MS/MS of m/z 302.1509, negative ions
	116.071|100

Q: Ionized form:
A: [M-H]-
Q: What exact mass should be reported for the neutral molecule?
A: 303.1583
Q: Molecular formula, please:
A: C16H21N3O3
Q: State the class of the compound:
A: Carboxylic acids and derivatives
Q: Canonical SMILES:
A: CC(C)C(NC(=O)NCCc1c[nH]c2ccccc12)C(=O)O
Q: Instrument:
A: Orbitrap ID-X
Q: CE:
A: NCE 20%
